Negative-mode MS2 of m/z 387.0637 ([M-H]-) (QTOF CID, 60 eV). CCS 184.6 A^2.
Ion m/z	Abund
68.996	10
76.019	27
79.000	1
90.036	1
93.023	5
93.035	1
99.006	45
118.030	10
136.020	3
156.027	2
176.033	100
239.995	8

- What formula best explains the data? C16H15F3N2O4S
- Moieties: sulfonamide, benzene ring, pyridine, trifluoromethyl
- Best-matching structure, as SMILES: O=S(=O)(NC1CCOc2ccccc21)c1ccc(OCC(F)(F)F)nc1
